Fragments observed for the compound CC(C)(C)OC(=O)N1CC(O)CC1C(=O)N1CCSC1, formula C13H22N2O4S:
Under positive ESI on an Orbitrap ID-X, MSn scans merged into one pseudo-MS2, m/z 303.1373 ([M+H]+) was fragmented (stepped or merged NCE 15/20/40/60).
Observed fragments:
mz,intensity,formula
58.0650,13,C3H8N+
68.0493,42,C4H6N+
86.0599,100,C4H8NO+
203.0850,72,C8H15N2O2S+
247.0750,9,C9H15N2O4S+
